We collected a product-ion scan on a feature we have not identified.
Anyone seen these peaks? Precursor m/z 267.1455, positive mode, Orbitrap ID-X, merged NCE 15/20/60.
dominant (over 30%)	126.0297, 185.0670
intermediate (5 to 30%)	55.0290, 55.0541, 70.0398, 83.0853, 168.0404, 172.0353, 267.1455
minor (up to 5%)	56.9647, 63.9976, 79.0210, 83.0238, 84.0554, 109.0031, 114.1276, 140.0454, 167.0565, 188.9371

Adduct [M+H]+ -> M = 267.1455 - 1.0073 = 266.1382 Da
Formula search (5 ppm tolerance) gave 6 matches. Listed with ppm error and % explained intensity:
C12H18N4O3 +1.3 ppm, 89%
C10H20F2N4S +2.1 ppm, 68%
C7H19ClN8O +4.5 ppm, 71%
Consensus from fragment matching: C12H18N4O3 (+1.3 ppm error, RDBE 6).
Assign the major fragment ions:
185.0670 C6H9N4O3+, loss of C6H10
168.0404 C6H6N3O3+, loss of C6H13N
126.0297 C4H4N3O2+, loss of C8H15NO
83.0853 C6H11+, loss of C6H8N4O3
55.0541 C4H7+, loss of C8H12N4O3
Substructure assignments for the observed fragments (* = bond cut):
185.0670 *N(C)C(=O)c1[nH]c(=O)[nH]c(=O)c1N
168.0404 *c1c(C(=O)N(*)C)[nH]c(=O)[nH]c1=O
126.0297 *c1[nH]c(=O)[nH]c(=O)c1N
83.0853 *C1CCCCC1
With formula C12H18N4O3, the structure that explains the spectrum is CN(C(=O)c1[nH]c(=O)[nH]c(=O)c1N)C1CCCCC1.
